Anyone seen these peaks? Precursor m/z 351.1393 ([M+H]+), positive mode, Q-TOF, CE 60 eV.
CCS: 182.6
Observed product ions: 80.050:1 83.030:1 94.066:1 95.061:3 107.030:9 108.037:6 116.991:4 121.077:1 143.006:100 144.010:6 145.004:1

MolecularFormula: C17H20ClFN4O
Inferred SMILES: CNC(=O)C1CN(Cc2ccc(Cl)cc2F)CC1c1cnn(C)c1
What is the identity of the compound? (3R,4S)-1-[(4-chloro-2-fluorophenyl)methyl]-N-methyl-4-(1-methyl-1H-pyrazol-4-yl)pyrrolidine-3-carboxamide
